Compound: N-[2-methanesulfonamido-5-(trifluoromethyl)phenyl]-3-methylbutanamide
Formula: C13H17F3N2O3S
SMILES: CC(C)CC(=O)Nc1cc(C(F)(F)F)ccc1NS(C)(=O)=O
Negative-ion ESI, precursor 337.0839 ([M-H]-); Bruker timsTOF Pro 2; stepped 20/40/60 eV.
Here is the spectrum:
No.        mass       norm. int.
1          63.9631    3
2          78.9868    11
3          115.0304   3
4          135.0372   2
5          155.0425   39
6          174.0407   5
7          175.0490   38
8          181.0220   5
9          201.0278   8
10         241.0969   4
11         253.0272   17
12         259.1076   17
13         337.0844   100
Collision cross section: 175.7
